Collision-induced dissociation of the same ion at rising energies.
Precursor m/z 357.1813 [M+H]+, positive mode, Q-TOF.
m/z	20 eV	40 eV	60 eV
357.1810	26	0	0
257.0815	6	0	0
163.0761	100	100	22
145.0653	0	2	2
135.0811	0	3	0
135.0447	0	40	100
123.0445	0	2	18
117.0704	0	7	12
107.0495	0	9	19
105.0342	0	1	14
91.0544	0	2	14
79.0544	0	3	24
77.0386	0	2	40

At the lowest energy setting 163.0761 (C10H11O2+) is the base peak; at the highest, 135.0447 (C8H7O2+) is.
Fragments	163.0761 C10H11O2+, 135.0447 C8H7O2+, 123.0445 C7H7O2+, 117.0704 C9H9+, 107.0495 C7H7O+, 105.0342 C7H5O+, 91.0544 C7H7+, 79.0544 C6H7+
Formula	C20H24N2O4
Smiles	c1(C(=O)N2CCC(NCc3cccc4c3OCCCO4)CC2)ccoc1
